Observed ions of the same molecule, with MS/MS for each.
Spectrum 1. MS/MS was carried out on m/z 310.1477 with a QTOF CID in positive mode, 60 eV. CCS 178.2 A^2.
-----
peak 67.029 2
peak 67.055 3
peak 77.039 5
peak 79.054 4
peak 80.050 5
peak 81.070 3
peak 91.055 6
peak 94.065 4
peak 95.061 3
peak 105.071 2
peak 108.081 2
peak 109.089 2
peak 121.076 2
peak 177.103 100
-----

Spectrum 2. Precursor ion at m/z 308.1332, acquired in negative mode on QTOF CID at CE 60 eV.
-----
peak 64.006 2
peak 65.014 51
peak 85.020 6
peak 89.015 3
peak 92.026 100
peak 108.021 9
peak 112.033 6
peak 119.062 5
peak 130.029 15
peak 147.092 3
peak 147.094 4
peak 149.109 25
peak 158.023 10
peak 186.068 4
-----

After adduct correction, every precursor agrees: 309.1404 from 310.1477 as [M+H]+; 309.1405 from 308.1332 as [M-H]-.
{"formula": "C14H17F2N5O", "fragments": "from the [M-H]- precursor, 158.023 C7H2N4O-, 130.029 C8H4NO-, 108.021 C4H2N3O-, 92.026 C4H2N3-, 65.014 C3HN2-", "smiles": "O=C(Nc1cnn(C(F)F)c1)c1cc(C2CCCCC2)n[nH]1"}
